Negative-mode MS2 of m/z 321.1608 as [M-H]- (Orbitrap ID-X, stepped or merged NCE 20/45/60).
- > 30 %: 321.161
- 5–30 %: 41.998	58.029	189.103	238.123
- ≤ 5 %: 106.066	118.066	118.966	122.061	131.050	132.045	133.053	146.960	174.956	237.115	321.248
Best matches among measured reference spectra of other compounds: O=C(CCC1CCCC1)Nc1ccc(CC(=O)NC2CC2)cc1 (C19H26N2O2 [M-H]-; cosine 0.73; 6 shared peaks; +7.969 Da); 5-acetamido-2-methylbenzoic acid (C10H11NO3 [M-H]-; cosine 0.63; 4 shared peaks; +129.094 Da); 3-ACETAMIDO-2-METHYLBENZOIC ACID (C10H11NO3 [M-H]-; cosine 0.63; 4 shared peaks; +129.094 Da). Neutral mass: 322.1681. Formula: C20H22N2O2. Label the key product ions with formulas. 238.123 C16H16NO-; 237.115 C16H15NO-; 189.103 C11H13N2O-; 122.061 C7H8NO-; 58.029 C2H4NO-; 41.998 CNO-. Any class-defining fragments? 41.998 = cyanate. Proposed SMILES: O=C(CCc1ccccc1)Nc1ccc(CC(=O)NC2CC2)cc1.
